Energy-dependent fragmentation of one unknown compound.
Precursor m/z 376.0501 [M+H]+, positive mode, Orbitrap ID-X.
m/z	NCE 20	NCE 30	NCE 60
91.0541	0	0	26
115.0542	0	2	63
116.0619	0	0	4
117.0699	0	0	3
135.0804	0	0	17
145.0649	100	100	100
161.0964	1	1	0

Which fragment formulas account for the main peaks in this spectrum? 145.0649 C10H9O+, 135.0804 C9H11O+, 115.0542 C9H7+, 91.0541 C7H7+. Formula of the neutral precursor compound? C19H15Cl2NO3. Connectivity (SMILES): O=C(CC1(O)C(=O)Nc2c(Cl)ccc(Cl)c21)c1ccc(C2CC2)cc1.
